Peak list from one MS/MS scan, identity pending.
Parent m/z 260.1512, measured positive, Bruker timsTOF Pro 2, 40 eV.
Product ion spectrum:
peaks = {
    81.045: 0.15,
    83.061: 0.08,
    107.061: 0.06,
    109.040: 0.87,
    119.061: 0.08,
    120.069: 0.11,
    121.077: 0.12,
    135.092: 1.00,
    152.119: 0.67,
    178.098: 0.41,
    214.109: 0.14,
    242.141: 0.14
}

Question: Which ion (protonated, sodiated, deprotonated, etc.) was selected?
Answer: [M+H]+
Question: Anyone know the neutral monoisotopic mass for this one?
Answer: 259.1433
Question: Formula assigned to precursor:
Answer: C13H18N5O+
Question: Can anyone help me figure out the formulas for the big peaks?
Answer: 178.098 C9H12N3O+, 152.119 C8H14N3+, 135.092 C8H11N2+, 109.040 C5H5N2O+, 81.045 C4H5N2+
Question: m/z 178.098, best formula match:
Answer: C9H12N3O+
Question: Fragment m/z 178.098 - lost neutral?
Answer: C4H6N2
Question: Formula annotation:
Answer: C13H17N5O
Question: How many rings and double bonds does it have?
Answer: 8
Question: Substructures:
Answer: amide, imidazole
Question: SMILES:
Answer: Cc1nc(C(=O)NCC2CCn3ccnc3C2)c[nH]1
